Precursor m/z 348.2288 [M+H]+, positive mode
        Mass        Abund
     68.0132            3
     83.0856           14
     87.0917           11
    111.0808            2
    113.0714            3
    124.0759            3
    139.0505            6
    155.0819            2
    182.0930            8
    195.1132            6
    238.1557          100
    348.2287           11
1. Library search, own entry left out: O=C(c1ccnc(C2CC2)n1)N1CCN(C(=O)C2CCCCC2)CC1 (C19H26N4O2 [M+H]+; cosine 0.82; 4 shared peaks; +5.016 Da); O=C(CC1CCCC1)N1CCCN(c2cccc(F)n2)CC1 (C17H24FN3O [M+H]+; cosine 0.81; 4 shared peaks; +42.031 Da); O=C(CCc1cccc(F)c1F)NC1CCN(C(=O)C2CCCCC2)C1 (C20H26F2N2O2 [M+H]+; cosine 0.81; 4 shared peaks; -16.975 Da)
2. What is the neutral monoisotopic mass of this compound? 347.2209
3. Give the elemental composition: C19H29N3O3
4. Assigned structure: CCC(C)c1cc(C(=O)N2CCN(C(=O)CC3CCCC3)CC2)on1
5. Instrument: Bruker timsTOF Pro 2
6. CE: 20/40/60 eV combined
7. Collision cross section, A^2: 197.5
